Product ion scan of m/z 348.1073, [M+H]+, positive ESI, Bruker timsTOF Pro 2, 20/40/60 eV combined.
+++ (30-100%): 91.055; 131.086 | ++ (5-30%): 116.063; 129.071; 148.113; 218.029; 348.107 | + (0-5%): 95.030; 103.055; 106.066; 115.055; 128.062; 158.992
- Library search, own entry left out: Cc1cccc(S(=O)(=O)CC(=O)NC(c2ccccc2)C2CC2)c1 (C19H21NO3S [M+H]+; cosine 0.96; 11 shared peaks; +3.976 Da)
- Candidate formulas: C13H21F4NOS2 (-0.1 ppm), C18H18FNO3S (+2.5 ppm), C18H13N5O3 (-5.2 ppm), C11H18F4N3O3P (-6.2 ppm), C12H18ClF4N3O2 (-6.8 ppm); 81 CHNOPSFCl formulas within 10 ppm
- Top-ranked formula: C18H18FNO3S
- Report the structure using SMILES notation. O=C(CS(=O)(=O)c1ccccc1F)NC(c1ccccc1)C1CC1
- What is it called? N-[cyclopropyl(phenyl)methyl]-2-(2-fluorobenzenesulfonyl)acetamide
